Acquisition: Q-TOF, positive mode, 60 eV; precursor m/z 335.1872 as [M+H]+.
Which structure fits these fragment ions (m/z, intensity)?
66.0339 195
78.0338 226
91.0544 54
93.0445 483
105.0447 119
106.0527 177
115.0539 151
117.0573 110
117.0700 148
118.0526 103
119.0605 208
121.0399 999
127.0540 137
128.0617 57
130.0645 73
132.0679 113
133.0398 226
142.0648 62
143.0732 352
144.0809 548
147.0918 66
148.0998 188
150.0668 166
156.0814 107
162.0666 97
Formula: C20H22N4O
Smiles: c1(CCNC(=O)c2ccc(NCC3CC3)nc2)c[nH]c2ccccc12
Name: 6-[(cyclopropylmethyl)amino]-N-[2-(1H-indol-3-yl)ethyl]pyridine-3-carboxamide
